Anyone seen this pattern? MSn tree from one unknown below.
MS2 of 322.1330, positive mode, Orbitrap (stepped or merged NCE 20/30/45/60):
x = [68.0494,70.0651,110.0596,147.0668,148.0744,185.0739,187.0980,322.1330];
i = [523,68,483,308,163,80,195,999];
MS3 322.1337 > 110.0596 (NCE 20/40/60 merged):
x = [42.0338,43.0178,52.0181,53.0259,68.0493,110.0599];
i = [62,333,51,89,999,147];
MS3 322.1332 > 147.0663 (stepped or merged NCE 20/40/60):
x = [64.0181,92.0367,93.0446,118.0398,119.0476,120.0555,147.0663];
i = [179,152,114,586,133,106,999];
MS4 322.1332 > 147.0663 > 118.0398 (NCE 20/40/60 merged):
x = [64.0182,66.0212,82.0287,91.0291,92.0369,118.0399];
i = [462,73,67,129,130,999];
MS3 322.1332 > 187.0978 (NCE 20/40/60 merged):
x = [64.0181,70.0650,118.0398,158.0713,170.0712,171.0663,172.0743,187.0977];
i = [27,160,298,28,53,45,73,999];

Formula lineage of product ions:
C14H20N5O2S+ -(C8H12N4OS)-> C6H8NO+
1. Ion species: [M+H]+
2. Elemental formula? C14H19N5O2S
3. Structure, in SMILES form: Cc1nnsc1C(=O)N1CCN(Cc2c(C)noc2C)CC1
